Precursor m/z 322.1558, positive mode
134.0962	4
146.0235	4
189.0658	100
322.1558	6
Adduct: [M+H]+
Neutral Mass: 321.1477
Formula: C19H19N3O2
Smiles: O=c1[nH]c2ccccc2c(=O)n1CCN1CCc2ccccc2C1
Instrument: Orbitrap ID-X
Collision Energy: NCE 30
